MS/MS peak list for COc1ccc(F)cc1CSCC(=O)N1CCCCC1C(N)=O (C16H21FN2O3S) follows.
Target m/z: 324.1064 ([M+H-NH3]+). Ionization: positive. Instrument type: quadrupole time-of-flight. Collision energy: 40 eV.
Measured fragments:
83.0299 6 C5H4F+
84.0815 6 C5H10N+
109.0454 100 C7H6F+
111.0610 17 C7H8F+
137.0516 4
139.0558 80 C8H8FO+
